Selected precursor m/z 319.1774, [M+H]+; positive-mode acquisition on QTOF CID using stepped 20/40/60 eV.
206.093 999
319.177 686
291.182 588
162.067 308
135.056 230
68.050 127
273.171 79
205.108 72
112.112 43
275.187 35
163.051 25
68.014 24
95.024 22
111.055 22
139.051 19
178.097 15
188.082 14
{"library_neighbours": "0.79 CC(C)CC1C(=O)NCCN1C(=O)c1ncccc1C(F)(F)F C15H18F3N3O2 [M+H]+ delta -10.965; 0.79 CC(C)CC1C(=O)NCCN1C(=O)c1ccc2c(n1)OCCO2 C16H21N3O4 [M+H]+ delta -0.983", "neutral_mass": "318.1692", "formula": "C16H22N4O3", "fragments": "291.182 C15H23N4O2+, 273.171 C15H21N4O+, 206.093 C10H12N3O2+, 205.108 C10H13N4O+, 162.067 C8H8N3O+, 135.056 C7H7N2O+, 112.112 C7H14N+, 68.050 C4H6N+", "smiles": "CC(C)CC1C(=O)NCCN1C(=O)c1cc(=O)[nH]c(C2CC2)n1"}
